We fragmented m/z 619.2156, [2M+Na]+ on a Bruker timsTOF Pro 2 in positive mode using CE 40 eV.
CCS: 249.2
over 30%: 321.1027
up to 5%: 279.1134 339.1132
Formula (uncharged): C14H16F2N2O3.
